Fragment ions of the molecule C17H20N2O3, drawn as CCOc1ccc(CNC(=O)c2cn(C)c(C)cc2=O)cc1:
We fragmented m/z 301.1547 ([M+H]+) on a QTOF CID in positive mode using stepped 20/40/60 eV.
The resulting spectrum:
135.0813 72 C9H11O+
107.0501 100 C7H7O+
79.0553 2 C6H7+
77.0397 9 C6H5+
